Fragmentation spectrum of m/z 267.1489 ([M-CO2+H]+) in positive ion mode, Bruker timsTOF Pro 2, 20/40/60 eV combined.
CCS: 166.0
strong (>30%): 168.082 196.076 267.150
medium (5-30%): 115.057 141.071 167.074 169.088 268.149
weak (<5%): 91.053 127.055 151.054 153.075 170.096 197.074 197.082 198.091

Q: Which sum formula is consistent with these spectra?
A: C18H18N2O3
Q: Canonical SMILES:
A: Cc1nc(-c2ccccc2)ccc1C(=O)N1CCCC1C(=O)O
